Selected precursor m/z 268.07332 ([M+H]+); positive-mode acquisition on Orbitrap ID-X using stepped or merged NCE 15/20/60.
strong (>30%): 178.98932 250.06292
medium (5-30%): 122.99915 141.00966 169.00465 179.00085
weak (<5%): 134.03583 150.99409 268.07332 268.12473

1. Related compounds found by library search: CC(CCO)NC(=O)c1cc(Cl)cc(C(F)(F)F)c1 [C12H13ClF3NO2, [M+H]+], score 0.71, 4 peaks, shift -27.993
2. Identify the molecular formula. C13H14ClNO3
3. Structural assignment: CC(C)(O)CNC(=O)c1ccc(Cl)c2occc12
